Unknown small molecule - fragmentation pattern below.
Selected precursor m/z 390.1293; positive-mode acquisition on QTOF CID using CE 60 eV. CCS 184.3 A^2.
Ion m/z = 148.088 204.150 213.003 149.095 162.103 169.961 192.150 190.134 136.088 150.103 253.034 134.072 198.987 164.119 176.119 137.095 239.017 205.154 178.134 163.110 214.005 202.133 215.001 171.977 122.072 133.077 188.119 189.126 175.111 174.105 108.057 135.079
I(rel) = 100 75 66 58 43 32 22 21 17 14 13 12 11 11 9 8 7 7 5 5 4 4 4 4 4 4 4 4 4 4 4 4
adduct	[M+H]+
formula	C18H24BrN5
smiles	Cc1cc(Br)cnc1N1CCCC(c2nnc3n2CCCCC3)C1
